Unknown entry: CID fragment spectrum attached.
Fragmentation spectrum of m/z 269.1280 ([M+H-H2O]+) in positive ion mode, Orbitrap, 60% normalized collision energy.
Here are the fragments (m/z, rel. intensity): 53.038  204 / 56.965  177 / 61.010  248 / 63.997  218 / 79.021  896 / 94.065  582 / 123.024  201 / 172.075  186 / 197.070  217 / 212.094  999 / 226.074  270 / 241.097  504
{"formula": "C16H18N2O3", "smiles": "CCOc1ccc(C(=O)Nc2c(C)ccn(C)c2=O)cc1"}
